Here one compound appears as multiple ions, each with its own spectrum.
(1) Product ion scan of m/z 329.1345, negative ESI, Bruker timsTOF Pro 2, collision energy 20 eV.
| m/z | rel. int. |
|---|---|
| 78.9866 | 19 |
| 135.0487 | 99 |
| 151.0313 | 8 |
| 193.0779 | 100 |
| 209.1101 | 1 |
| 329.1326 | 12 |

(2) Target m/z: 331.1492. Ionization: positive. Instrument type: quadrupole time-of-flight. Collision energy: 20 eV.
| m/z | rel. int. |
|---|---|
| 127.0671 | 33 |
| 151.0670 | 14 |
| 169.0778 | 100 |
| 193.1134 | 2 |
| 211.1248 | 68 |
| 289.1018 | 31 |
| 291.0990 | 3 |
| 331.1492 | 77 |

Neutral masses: 330.1418 from 329.1345 as [M-H]-; 330.1419 from 331.1492 as [M+H]+.
Question: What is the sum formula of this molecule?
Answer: C15H23FN2O3S
Question: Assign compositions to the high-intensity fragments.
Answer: from the [M-H]- precursor, 193.0779 C10H10FN2O-, 151.0313 C7H4FN2O-, 135.0487 C5H11O2S-, 78.9866 CH3O2S-
Question: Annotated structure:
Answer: CC(C)Nc1cc(F)ccc1NC(=O)CS(=O)(=O)C(C)(C)C
